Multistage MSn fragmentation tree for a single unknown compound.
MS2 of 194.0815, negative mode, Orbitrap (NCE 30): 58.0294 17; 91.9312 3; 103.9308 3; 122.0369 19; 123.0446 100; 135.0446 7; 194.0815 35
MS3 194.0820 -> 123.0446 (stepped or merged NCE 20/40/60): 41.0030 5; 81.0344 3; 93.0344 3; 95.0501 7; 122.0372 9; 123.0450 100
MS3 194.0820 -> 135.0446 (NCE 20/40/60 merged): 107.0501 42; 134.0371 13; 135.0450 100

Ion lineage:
C10H12NO3- -(C3H5NO)-> C7H7O2-
C10H12NO3- -(C2H5NO)-> C8H7O2-
1. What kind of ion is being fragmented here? [M-H]-
2. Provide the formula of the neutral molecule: C10H13NO3
3. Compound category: Phenols / Benzenediols
4. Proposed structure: CC(=O)NCCc1ccc(O)c(O)c1
5. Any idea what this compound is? N-Acetyldopamine
